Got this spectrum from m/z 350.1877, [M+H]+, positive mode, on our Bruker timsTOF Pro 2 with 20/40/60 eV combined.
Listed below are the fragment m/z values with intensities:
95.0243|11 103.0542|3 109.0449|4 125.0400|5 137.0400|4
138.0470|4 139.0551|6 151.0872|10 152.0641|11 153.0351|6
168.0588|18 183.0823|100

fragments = 183.0823 C10H12FO2+, 153.0351 C8H6FO2+, 139.0551 C8H8FO+, 125.0400 C7H6FO+, 95.0243 C4H3N2O+
formula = C18H24FN3O3
rdbe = 8
smiles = COc1cc(F)c(C(C)NC(=O)c2cnn(C(C)(C)C)c2)cc1OC
